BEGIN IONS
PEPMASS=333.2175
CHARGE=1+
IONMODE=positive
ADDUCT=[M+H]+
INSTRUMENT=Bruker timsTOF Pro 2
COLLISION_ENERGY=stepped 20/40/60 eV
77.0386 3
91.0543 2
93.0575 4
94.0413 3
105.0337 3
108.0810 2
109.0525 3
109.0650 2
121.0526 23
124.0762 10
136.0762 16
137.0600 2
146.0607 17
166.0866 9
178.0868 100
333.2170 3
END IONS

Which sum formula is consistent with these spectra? C19H28N2O3
In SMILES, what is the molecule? COc1ccc(CNC(=O)CC2CCCCCC2)cc1NC(C)=O
Library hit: 2-cycloheptyl-N-[(3-acetamido-4-methoxyphenyl)methyl]acetamide
